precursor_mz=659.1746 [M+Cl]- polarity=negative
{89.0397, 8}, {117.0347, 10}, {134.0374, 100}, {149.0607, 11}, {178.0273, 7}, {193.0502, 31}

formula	C29H36O15
fragments	193.0502 C10H9O4-, 149.0607 C9H9O2-, 134.0374 C8H6O2-
name	Bletilloside A
smiles	C1(O)C(CO)OC(Oc2ccc(C=CC(=O)OCc3ccc(OC4OC(CO)C(O)C(O)C4O)cc3)cc2OC)C(O)C1O
instrument	Orbitrap ID-X, MSn scans merged into one pseudo-MS2
collision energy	stepped or merged NCE 20/30/40/60
